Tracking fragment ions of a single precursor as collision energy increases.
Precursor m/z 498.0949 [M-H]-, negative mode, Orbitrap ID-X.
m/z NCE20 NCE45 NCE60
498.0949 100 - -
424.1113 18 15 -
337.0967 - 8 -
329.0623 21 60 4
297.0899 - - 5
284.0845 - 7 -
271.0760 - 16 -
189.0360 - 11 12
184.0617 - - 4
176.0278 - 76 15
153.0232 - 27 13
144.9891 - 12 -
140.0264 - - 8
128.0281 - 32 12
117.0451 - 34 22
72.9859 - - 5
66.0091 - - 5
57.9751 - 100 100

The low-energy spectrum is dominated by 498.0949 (C22H21ClN7OS2-), the high-energy spectrum by 57.9751 (CNS-).
fragments: 57.9751 CNS-
formula: C22H22ClN7OS2
smiles: CCc1nnc(NC(=O)CSc2nnc(CNc3ccc(C)c(Cl)c3)n2-c2ccccc2)s1
